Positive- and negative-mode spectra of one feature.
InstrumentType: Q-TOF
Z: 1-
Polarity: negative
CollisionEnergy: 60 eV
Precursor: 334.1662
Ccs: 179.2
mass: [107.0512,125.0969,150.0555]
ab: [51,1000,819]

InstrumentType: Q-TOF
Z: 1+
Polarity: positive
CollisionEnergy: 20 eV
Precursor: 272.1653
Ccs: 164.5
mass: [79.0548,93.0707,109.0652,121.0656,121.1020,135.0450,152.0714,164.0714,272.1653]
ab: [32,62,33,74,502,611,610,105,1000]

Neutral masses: 289.1680 from 334.1662 as [M+HCOO]-, 289.1686 from 272.1653 as [M+H-H2O]+.
{"formula": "C17H23NO3", "fragments": "from the [M+H-H2O]+ precursor, 164.0714 C9H10NO2+; 152.0714 C8H10NO2+; 135.0450 C8H7O2+; 121.1020 C9H13+; 121.0656 C8H9O+", "smiles": "COc1cccc(C(=O)NCCC2(O)CC3CCC2C3)c1"}
